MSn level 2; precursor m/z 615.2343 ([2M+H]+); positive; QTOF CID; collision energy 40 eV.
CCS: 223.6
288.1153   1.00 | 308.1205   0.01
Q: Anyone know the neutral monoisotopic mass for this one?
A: 307.1132
Q: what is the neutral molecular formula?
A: C15H15F2N3O2
